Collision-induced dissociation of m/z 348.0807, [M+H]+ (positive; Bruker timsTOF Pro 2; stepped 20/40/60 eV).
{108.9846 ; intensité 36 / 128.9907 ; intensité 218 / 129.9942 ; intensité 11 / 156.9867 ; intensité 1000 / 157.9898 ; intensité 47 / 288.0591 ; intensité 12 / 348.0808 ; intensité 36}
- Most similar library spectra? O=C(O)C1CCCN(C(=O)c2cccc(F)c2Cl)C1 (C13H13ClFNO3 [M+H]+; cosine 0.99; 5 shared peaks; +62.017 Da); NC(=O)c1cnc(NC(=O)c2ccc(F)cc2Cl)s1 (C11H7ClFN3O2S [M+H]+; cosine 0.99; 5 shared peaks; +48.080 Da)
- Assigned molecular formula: C18H15ClFNO3
- Proposed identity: methyl 1-(2-chloro-4-fluorobenzoyl)-1,2,3,4-tetrahydroquinoline-4-carboxylate
- Output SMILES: COC(=O)C1CCN(C(=O)c2ccc(F)cc2Cl)c2ccccc21
